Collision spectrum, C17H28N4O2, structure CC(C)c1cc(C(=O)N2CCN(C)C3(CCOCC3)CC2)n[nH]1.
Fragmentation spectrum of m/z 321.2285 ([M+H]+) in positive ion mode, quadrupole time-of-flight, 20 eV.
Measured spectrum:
abundant | 194.1293 [C10H16N3O+]	321.2292 [C17H29N4O2+]
less abundant | 180.1139 [C9H14N3O+]	211.1559 [C10H19N4O+]	223.1562 [C11H19N4O+]	290.1876 [C16H24N3O2+]
